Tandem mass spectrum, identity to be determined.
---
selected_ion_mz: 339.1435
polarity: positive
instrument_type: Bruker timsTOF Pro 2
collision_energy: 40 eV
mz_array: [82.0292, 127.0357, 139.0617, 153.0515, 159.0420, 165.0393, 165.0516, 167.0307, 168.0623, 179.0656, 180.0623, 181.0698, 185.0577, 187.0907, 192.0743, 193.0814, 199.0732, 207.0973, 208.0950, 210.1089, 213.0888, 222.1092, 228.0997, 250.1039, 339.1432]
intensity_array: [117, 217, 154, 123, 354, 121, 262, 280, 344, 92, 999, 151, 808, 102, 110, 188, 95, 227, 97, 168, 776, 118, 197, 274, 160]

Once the [M+H]+ adduct is accounted for, M = 339.1435 - 1.0073 = 338.1362 Da.
Of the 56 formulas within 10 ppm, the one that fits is C16H17F3N4O (+2.3 ppm, RDBE 9).
MS2 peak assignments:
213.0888 C12H12F3+, loss of C4H6N4O
185.0577 C10H8F3+, loss of C6H10N4O
180.0623 C10H8F2N+, loss of C6H10FN3O
168.0623 C9H8F2N+, loss of C7H10FN3O
165.0516 C10H7F2+, loss of C6H11FN4O
159.0420 C8H6F3+, loss of C8H12N4O
127.0357 C7H5F2+, loss of C9H13FN4O
Product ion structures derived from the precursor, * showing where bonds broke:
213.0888 *CCC(C)C(*)c1ccc(C(F)(F)F)cc1
185.0577 *C(C)C(*)c1ccc(C(F)(F)F)cc1
159.0420 *C(*)c1ccc(C(F)(F)F)cc1
The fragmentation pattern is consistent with C1(C)CCN(C(=O)c2cnnn2C)C1c1ccc(C(F)(F)F)cc1, formula C16H17F3N4O.
